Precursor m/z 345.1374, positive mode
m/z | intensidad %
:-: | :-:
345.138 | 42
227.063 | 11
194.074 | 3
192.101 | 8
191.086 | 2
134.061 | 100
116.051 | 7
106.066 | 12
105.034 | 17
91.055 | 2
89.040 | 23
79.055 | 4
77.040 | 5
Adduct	[M+H]+
Neutral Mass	344.1292
Candidate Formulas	C11H19F3N4O5 (-1.8 ppm), C15H14F2N8 (-2.4 ppm), C19H21ClN2O2 (+2.8 ppm); 72 CHNOPSFCl formulas within 10 ppm
Formula	C19H21ClN2O2
Precursor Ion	C19H22ClN2O2+
Diagnostic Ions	105.034 = benzoyl, 91.055 = benzyl/tropylium, 77.040 = phenyl
Smiles	N1(C(=O)c2ccc(CN)cc2)CC(c2ccccc2Cl)OCC1C
Name	1-{4-[2-(2-chlorophenyl)-5-methylmorpholine-4-carbonyl]phenyl}methanamine
Instrument	Bruker timsTOF Pro 2
Collision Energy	20/40/60 eV combined
Ccs	174.4
